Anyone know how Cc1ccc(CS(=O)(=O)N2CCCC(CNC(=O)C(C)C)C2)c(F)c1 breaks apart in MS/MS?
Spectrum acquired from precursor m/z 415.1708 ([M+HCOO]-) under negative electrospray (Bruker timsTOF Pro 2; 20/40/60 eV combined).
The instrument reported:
86.061(35) C4H8NO-
183.150(999) C10H19N2O-
247.112(192) C10H19N2O3S-
369.166(109) C18H26FN2O3S-
Collision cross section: 196.3
